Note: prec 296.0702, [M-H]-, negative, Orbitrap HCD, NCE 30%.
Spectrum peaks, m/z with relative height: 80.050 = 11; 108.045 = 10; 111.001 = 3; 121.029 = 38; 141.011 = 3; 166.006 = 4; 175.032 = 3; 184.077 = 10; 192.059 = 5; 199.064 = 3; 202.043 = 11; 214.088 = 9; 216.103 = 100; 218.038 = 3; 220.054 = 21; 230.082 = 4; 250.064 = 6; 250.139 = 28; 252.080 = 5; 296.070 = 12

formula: C14H16ClNO4
smiles: COC1CCN(C(=O)c2ccc(C(=O)O)cc2Cl)CC1
